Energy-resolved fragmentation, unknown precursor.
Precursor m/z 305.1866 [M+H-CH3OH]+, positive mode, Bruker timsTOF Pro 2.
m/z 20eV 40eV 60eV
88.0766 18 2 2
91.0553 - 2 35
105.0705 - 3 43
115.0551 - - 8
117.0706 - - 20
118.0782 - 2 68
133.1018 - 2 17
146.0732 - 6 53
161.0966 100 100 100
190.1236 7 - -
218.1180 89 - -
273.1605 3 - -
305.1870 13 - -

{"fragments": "218.1180 C13H16NO2+, 161.0966 C11H13O+, 146.0732 C10H10O+, 133.1018 C10H13+, 118.0782 C9H10+, 117.0706 C9H9+, 88.0766 C4H10NO+", "formula": "C18H28N2O4", "smiles": "COC(OC)C(C)NC(=O)CNC(=O)c1ccc(C(C)(C)C)cc1"}
